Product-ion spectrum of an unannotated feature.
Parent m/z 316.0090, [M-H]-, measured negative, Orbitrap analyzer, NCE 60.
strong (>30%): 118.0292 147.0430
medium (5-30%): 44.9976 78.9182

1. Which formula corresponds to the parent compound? C14H12BrN3O
2. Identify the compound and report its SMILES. c1ccoc1-c1cc(NCc2ccc(Br)cc2)n[nH]1
